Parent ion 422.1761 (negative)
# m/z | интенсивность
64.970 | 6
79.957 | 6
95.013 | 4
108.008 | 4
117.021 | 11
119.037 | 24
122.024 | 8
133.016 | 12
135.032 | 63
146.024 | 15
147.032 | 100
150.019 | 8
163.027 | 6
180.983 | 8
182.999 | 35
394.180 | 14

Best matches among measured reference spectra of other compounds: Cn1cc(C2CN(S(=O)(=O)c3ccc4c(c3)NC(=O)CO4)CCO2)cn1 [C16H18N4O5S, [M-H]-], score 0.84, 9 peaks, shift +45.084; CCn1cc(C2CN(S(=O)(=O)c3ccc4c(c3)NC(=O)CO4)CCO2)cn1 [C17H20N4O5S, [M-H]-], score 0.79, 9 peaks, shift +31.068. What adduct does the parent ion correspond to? [M-H]-. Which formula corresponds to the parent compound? C20H29N3O5S. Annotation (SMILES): CCCN(CCC)C(=O)C1CCN(S(=O)(=O)c2ccc3c(c2)NC(=O)CO3)CC1. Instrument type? Orbitrap ID-X. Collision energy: 60% (normalized).
